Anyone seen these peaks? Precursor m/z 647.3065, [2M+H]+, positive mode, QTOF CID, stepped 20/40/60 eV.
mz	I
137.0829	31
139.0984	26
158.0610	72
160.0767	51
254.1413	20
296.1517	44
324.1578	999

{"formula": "C16H17N7O", "smiles": "c1c(C(=O)N2CCn3c(C)nnc3C2)nnn1-c1ccc(C)cc1"}
